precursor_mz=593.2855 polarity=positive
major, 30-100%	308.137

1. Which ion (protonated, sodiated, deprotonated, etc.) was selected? [2M+Na]+
2. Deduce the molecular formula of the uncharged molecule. C16H19N3O2
3. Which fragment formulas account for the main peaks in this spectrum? 308.137 C16H19N3NaO2+
4. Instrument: Bruker timsTOF Pro 2
5. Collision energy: 40 eV
6. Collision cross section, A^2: 263.5
